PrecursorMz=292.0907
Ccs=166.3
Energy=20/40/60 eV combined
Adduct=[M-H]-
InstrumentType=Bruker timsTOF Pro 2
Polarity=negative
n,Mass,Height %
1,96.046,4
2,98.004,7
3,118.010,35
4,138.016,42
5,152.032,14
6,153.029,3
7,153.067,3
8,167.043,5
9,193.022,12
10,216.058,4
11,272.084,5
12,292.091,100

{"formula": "C14H13F2N3O2", "fragments": "152.032 C8H4F2N-, 138.016 C7H2F2N-, 118.010 C7HFN-", "groups": "amide, lactam, nitrile, benzene ring, aryl fluoride", "smiles": "N#Cc1c(F)cc(CNC(=O)C2CCCC(=O)N2)cc1F", "name": "N-[(4-cyano-3,5-difluorophenyl)methyl]-6-oxopiperidine-2-carboxamide"}
